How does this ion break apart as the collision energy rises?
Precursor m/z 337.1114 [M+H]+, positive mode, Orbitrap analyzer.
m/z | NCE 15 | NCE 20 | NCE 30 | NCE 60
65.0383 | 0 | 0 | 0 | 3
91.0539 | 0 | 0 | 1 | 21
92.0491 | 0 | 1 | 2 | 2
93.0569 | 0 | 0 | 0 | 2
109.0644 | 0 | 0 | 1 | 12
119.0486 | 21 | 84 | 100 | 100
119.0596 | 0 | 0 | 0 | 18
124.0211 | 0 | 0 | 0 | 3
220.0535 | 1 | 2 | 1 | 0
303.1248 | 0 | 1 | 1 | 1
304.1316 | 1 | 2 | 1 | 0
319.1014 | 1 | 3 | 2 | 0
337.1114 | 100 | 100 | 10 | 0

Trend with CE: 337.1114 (C18H17N4OS+) dominant early, 119.0486 (C8H7O+) dominant late.
1. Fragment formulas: 119.0486 C8H7O+, 91.0539 C7H7+
2. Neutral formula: C18H16N4OS
3. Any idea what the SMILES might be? Cc1ccc(C(=O)Nc2ccc(SCc3cccnc3)nn2)cc1
